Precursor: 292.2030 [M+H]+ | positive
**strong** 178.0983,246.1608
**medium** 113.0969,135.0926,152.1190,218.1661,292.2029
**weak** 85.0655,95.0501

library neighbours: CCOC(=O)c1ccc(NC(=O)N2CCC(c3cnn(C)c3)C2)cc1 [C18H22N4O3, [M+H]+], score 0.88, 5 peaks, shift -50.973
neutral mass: 291.1947
formula: C16H25N3O2
fragments: 246.1608 C14H20N3O+, 178.0983 C9H12N3O+, 152.1190 C8H14N3+, 135.0926 C8H11N2+, 113.0969 C7H13O+
rdbe: 6
groups: amide; pyrrolidine; pyrazole
smiles: CCOC1(C(=O)N2CCC(c3cnn(C)c3)C2)CCCC1
instrument: Bruker timsTOF Pro 2
collision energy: 20 eV
ccs: 170.9
